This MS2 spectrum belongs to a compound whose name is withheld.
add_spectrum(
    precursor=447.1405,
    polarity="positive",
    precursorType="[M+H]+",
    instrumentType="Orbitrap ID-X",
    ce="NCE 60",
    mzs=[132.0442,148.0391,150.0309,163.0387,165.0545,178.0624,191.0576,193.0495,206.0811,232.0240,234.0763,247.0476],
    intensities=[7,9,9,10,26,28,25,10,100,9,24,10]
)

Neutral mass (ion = [M+H]+): 447.1405 - 1.0073 = 446.1332 Da.
Formula: C21H22N2O9, +1.6 ppm, RDBE 12 (one of 144 candidates at 5 ppm).
What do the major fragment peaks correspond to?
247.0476 C12H9NO5+, loss of C9H14NO4
234.0763 C12H12NO4+, loss of C9H11NO5
206.0811 C11H12NO3+, loss of C10H11NO6
193.0495 C10H9O4+, loss of C11H14N2O5
191.0576 C10H9NO3+, loss of C11H14NO6
178.0624 C10H10O3+, loss of C11H13N2O6
165.0545 C9H9O3+, loss of C12H14N2O6
163.0387 C9H7O3+, loss of C12H16N2O6
150.0309 C8H6O3+, loss of C13H17N2O6
Matched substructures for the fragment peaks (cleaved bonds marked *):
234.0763 *N(C)c1cc2ccc(OC)c(OC)c2oc1=O
Compound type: Coumarins and derivatives
Commonly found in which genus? Penicillium
It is trichodermamide C, C21H22N2O9; SMILES string C(=O)(C1=NOC2C(O)C=CC(O)C2(O)C1)N(C)c1cc2ccc(OC)c(OC)c2oc1=O.
